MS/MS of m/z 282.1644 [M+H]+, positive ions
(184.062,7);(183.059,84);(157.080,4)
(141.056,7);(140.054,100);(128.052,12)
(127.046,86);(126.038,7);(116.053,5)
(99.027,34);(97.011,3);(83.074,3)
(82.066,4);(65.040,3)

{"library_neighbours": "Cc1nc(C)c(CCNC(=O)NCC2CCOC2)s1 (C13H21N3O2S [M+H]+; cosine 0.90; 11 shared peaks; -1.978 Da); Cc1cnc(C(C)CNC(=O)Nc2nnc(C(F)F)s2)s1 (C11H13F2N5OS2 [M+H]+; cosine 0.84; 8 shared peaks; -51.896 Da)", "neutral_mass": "281.1562", "formula": "C14H23N3OS", "fragments": "183.059 C8H11N2OS+, 157.080 C7H13N2S+, 140.054 C7H10NS+, 127.046 C6H9NS+, 126.038 C6H8NS+", "name": "1-[2-(2,4-dimethyl-1,3-thiazol-5-yl)ethyl]-3-(hex-5-en-3-yl)urea", "smiles": "C=CCC(CC)NC(=O)NCCc1sc(C)nc1C", "instrument": "Bruker timsTOF Pro 2", "collision_energy": "40 eV"}
